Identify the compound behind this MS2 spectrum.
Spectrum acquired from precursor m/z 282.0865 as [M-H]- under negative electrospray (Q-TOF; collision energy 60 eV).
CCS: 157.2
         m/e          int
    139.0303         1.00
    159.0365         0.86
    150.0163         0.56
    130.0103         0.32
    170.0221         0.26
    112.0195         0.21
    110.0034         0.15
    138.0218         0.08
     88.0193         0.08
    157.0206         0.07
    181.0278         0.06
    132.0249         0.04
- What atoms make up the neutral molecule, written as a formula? C13H12F3N3O
- Detected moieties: amide; aniline nitrogen; nitrile; benzene ring; trifluoromethyl
- Top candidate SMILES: c1(C#N)cc(NCC(=O)NCC=C)ccc1C(F)(F)F
